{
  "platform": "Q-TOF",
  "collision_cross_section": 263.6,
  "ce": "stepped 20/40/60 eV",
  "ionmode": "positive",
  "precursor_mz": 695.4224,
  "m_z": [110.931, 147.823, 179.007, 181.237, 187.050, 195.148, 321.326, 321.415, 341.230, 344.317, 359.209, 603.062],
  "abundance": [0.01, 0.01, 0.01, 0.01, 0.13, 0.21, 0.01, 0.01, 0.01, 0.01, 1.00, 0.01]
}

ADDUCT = [2M+Na]+
FORMULA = C17H28N4O3
SMILES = COc1ccc(NC(=O)N(C)CCN2CC(C)OC(C)C2)c(C)n1
